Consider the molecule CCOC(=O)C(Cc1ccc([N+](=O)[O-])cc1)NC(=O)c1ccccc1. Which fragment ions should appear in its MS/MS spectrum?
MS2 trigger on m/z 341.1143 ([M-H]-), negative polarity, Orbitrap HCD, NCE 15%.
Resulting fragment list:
136.0401, 100 (C7H6NO2-); 295.0713, 5 (C16H11N2O4-); 341.1127, 8 (C18H17N2O5-)
